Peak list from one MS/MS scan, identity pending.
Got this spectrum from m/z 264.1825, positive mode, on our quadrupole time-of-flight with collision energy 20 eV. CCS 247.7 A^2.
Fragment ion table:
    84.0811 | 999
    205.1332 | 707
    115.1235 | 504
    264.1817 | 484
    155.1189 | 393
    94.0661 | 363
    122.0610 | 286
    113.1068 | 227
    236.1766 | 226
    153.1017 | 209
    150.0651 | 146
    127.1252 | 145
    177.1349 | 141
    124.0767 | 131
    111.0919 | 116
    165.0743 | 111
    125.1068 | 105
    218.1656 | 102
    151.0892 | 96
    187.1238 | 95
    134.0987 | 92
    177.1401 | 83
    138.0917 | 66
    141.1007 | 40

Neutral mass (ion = [M+H]+): 264.1825 - 1.0073 = 263.1752 Da.
At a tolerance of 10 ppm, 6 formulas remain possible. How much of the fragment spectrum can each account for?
C10H22FN5O2 -2.0 ppm, 67%
C13H21N5O +2.3 ppm, 89%
C11H26N3O2P -4.0 ppm, 68%
Most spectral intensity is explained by C13H21N5O; it sits at +2.3 ppm with RDBE 6.
Peak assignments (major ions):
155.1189 C8H15N2O+, loss of C5H7N3
153.1017 C8H13N2O+, loss of C5H9N3
150.0651 C7H8N3O+, loss of C6H14N2
127.1252 C7H15N2+, loss of C6H7N3O
122.0610 C7H8NO+, loss of C6H14N4
115.1235 C6H15N2+, loss of C7H7N3O
113.1068 C6H13N2+, loss of C7H9N3O
94.0661 C6H8N+, loss of C7H14N4O
84.0811 C5H10N+, loss of C8H12N4O; tetrahydropyridinium (piperidine type)
Matched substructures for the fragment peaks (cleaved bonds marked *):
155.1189 *CC(=O)N1CCCC(NC)C1
153.1017 *CC(=O)N1CCCC(NC)C1
150.0651 *C(=O)Cn1cc(C2CC2)nn1
122.0610 *CC(=O)N1CCCC(*)C1
With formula C13H21N5O, the structure that explains the spectrum is CNC1CCCN(C(=O)Cn2cc(C3CC3)nn2)C1.
